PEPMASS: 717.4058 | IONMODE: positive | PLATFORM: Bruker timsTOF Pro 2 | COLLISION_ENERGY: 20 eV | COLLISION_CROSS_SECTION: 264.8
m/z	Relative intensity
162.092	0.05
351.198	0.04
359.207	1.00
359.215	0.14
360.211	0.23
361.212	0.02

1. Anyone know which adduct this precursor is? [2M+H]+
2. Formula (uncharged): C19H26N4O3
3. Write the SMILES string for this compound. CCn1cc(OC2COCC2NC(=O)c2ccn(C)c2C2CCC2)cn1
